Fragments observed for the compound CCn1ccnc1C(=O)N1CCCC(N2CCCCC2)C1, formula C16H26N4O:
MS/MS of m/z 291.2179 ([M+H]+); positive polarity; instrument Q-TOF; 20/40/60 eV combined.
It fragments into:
ion at 84.081, 7 "C5H10N+"
ion at 95.024, 23 "C4H3N2O+"
ion at 123.056, 100 "C6H7N2O+"
ion at 152.082, 10 "C7H10N3O+"
ion at 178.098, 10 "C9H12N3O+"
ion at 195.150, 4 "C11H19N2O+"
ion at 206.130, 68 "C11H16N3O+"
ion at 291.219, 98 "C16H27N4O+"
Collision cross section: 165.6
